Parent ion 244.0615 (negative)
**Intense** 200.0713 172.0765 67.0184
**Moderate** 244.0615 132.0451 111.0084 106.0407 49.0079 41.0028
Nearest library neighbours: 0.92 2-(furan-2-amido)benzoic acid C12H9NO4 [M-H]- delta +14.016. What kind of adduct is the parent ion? [M-H]-. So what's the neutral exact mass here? 245.0688. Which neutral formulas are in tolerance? C13H11NO4 (-0.1 ppm), C11H13F2NOS (+0.8 ppm), C5H13ClFN5O3 (-1.3 ppm), C8H12ClN5O2 (+3.4 ppm), C7H17Cl2N3O2 (-4.1 ppm); 9 CHNOPSFCl formulas within 5 ppm. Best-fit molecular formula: C13H11NO4. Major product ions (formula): 200.0713 C12H10NO2-; 172.0765 C11H10NO-; 132.0451 C8H6NO-; 67.0184 C4H3O-; 49.0079 C4H-. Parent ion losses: CO2 (carbon dioxide) to 200.0713. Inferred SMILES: Cc1cccc(C(=O)O)c1NC(=O)c1ccco1. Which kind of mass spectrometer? Orbitrap ID-X. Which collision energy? NCE 30%.
